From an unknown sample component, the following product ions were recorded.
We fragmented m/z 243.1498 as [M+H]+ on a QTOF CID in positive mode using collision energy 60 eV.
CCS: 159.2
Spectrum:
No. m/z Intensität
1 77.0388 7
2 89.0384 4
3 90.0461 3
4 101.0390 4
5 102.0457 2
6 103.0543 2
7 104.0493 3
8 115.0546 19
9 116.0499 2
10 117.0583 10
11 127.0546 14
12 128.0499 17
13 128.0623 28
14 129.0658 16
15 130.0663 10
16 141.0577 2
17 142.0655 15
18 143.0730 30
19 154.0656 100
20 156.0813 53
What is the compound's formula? C15H18N2O. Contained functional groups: amide; benzene ring; pyridine. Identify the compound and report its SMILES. O=C(CCc1ccnc2ccccc12)NCCC. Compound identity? N-propyl-3-(quinolin-4-yl)propanamide.
